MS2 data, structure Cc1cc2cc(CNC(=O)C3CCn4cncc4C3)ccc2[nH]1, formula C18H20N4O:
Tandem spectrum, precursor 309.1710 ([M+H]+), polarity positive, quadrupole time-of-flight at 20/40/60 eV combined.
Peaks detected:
mz|rel. int.
77.0397|3
103.0547|2
115.0552|3
121.0767|13
143.0736|12
144.0810|100
149.0719|3
166.0975|9
309.1710|80
